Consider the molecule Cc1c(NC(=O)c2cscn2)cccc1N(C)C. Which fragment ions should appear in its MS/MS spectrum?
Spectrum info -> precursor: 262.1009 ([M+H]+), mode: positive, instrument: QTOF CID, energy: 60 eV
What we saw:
111.986 Th / 100.0
147.056 Th / 54.8
83.991 Th / 32.8
106.066 Th / 29.8
135.093 Th / 29.6
107.074 Th / 19.4
162.079 Th / 17.5
187.033 Th / 14.1
161.072 Th / 13.9
118.066 Th / 13.7
77.040 Th / 12.9
79.056 Th / 11.5
108.081 Th / 10.1
93.058 Th / 9.7
133.077 Th / 9.4
120.078 Th / 8.6
91.055 Th / 8.4
214.044 Th / 7.5
117.058 Th / 5.6
86.007 Th / 4.6
